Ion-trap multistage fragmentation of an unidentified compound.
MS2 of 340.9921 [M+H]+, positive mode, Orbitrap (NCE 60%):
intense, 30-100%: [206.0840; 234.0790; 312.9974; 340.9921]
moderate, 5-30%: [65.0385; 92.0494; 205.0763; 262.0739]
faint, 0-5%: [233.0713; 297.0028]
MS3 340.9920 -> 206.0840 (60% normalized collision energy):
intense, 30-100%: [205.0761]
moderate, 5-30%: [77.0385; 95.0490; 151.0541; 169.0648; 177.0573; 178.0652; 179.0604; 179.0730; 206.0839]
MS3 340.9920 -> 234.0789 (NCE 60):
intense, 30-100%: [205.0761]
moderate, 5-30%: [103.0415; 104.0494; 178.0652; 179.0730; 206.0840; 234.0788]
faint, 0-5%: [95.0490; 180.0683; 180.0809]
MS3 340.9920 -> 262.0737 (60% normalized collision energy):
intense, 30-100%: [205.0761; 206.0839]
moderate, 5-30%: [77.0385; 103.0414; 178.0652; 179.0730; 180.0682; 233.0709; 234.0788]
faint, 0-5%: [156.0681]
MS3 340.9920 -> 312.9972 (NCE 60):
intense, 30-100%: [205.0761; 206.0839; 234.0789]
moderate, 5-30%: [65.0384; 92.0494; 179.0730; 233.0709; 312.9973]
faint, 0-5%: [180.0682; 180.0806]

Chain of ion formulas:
C16H10BrN2O2+ -(CBrO)-> C15H10N2O+
C16H10BrN2O2+ -(Br)-> C16H10N2O2+
C16H10BrN2O2+ -(CO)-> C15H10BrN2O+
Q: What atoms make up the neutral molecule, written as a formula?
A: C16H9BrN2O2
Q: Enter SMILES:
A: O=c1oc2ccc(Br)cc2cc1-c1nc2ccccc2[nH]1
